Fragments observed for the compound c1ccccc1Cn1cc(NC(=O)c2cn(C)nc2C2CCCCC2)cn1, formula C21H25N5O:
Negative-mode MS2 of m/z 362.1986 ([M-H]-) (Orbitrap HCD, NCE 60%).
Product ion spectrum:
41.9981 11
81.0327 13
108.0200 82
216.0887 18
228.0890 14
242.1048 14
270.1361 100
271.1443 19
